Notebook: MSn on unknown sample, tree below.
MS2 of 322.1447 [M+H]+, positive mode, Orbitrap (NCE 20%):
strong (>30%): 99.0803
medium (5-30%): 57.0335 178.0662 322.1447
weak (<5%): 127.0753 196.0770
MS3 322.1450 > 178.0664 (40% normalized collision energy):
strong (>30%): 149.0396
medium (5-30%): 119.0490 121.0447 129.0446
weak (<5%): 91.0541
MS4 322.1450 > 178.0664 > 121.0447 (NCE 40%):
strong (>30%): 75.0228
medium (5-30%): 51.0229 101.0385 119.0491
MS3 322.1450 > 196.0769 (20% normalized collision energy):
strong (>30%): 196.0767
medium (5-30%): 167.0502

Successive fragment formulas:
C17H21FNO4+ -(C7H12O3)-> C10H9FNO+ -(C2H3NO)-> C8H6F+
C17H21FNO4+ -(C7H10O2)-> C10H11FNO2+
Formula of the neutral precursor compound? C17H20FNO4. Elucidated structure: CC1(C(=O)N2CCc3cc(F)c(C(=O)O)cc3C2)CCCOC1.
